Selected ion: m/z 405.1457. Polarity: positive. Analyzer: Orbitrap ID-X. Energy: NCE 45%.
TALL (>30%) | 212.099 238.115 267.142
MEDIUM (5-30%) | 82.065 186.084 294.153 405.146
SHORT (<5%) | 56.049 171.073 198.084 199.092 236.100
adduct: [M+H]+
formula: C16H17F5N6O
precursor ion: C16H18F5N6O+
groups: tertiary amine, piperazine, pyrimidine, trifluoromethyl
smiles: FC(F)c1cc(N2CCN(Cc3nnc(C(F)(F)F)o3)CC2)nc(C2CC2)n1
